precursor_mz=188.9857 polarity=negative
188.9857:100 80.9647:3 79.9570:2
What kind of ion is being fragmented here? [M-H]-
Which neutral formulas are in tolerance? C8H3N2O2P (-1.3 ppm), C9H3ClN2O (-2.2 ppm), C6H6O5S (-3.3 ppm), C7H7FOS2 (+3.9 ppm); 5 CHNOPSFCl formulas within 5 ppm
What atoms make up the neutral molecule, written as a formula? C6H6O5S
RDB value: 4
Is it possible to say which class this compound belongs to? Benzene and substituted derivatives / Benzenesulfonic acids and derivatives
SMILES: O=S(=O)(O)c1cc(O)ccc1O
Record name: 2,5-Dihydroxybenzenesulfonic Acid
Instrument: Orbitrap ID-X
CE: NCE 20
